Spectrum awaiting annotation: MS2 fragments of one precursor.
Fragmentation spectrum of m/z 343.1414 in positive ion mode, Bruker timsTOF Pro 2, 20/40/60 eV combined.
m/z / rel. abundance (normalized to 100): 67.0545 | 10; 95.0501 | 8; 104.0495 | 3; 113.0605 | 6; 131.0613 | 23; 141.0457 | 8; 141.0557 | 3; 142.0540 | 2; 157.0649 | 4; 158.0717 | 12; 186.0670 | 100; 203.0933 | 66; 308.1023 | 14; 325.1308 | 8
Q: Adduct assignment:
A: [M+H]+
Q: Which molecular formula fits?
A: C17H18N4O4
Q: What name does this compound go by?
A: rac-(1R,3S)-3-{[2-(3-carbamoyl-1H-pyrazol-1-yl)phenyl]carbamoyl}cyclopentane-1-carboxylic acid
Q: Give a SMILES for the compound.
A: NC(=O)c1ccn(-c2ccccc2NC(=O)C2CCC(C(=O)O)C2)n1
